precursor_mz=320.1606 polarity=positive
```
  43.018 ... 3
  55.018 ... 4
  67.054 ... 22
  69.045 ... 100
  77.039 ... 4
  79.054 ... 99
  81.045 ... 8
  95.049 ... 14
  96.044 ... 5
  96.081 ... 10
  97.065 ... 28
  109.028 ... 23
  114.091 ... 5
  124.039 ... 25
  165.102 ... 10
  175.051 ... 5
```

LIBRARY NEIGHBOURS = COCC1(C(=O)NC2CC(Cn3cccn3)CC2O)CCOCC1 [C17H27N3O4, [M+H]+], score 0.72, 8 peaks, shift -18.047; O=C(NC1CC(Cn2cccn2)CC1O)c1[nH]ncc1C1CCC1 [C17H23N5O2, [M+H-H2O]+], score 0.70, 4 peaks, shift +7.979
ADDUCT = [M+H]+
NEUTRAL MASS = 319.1532
FORMULA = C16H21N3O4
SMILES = COCc1ccoc1C(=O)NC1CC(Cn2cccn2)CC1O
INSTRUMENT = Orbitrap ID-X
COLLISION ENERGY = NCE 60
